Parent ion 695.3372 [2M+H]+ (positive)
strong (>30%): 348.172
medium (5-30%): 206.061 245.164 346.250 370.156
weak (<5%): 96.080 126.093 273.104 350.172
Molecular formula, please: C18H22FN3O3. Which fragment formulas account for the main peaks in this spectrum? 348.172 C18H23FN3O3+; 273.104 C15H14FN2O2+; 206.061 C11H9FNO2+. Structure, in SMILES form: c1c(N2CCCC2=O)ccc(F)c1C(=O)N1CC2OCCN(C)C2C1. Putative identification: 1-{3-[(4aS,7aR)-4-methyl-octahydropyrrolo[3,4-b][1,4]oxazine-6-carbonyl]-4-fluorophenyl}pyrrolidin-2-one. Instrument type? Bruker timsTOF Pro 2. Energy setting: 20/40/60 eV combined. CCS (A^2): 261.7.
